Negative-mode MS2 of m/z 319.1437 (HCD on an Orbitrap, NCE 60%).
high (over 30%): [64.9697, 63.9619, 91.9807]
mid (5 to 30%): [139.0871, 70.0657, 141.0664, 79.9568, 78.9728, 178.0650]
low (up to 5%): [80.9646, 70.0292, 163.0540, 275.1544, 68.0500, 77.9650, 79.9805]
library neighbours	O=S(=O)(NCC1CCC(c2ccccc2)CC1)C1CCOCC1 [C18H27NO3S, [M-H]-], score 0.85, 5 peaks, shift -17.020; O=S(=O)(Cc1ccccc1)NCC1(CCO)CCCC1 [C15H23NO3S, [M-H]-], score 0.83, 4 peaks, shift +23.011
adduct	[M-H]-
candidate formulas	C13H17FN8O (+0.1 ppm), C14H25ClN2O4 (+2.2 ppm), C12H24N4O4S (-2.7 ppm); 17 CHNOPSFCl formulas within 5 ppm
formula	C12H24N4O4S
fragments	139.0871 C7H11N2O-, 91.9807 CH2NO2S-, 70.0657 C4H8N-, 64.9697 HO2S-, 63.9619 O2S-
smiles	N1(C)CCN(S(=O)(=O)N2CCN(C(C)C(=O)O)CC2)CC1
